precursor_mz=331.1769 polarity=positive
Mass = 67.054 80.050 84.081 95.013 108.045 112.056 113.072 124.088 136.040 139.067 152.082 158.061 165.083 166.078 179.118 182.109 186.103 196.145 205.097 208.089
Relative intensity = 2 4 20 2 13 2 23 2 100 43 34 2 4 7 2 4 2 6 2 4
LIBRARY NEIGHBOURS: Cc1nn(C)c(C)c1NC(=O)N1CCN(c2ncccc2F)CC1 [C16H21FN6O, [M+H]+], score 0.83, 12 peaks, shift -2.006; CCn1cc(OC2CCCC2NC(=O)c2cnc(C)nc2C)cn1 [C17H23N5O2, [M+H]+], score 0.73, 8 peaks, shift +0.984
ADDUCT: [M+H]+
FORMULA: C17H22N4O3
GROUPS: amide, pyridine, pyrazole
SMILES: CCn1cc(OC2CCCC2NC(=O)c2ccc(O)nc2C)cn1
INSTRUMENT: Bruker timsTOF Pro 2
COLLISION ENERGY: 40 eV
CCS: 181.2
